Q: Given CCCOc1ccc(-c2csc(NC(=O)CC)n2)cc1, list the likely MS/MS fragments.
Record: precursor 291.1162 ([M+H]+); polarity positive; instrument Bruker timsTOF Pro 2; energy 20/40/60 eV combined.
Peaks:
mz <- c(106.065, 107.049, 123.026, 133.011, 151.022, 164.041, 166.033, 192.036, 193.043, 235.091, 291.117)
intensity <- c(5, 17, 6, 10, 16, 5, 10, 5, 46, 100, 42)
annotation <- c(NA, "C7H7O+", NA, NA, NA, "C8H8N2S+", NA, "C9H8N2OS+", "C9H9N2OS+", "C12H15N2OS+", "C15H19N2O2S+")
